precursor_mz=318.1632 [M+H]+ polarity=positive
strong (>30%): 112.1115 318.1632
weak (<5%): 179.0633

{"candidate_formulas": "C17H23N3OS (-0.8 ppm), C15H25FNO3P (+1.0 ppm), C14H21F2N3O3 (+2.6 ppm), C19H24ClNO (+4.0 ppm); 14 CHNOPSFCl formulas within 5 ppm", "formula": "C17H23N3OS", "smiles": "Cc1cc(C)c2nc(NC(=O)CN3CCCCCC3)sc2c1", "instrument": "Orbitrap ID-X", "collision_energy": "20% (normalized)"}
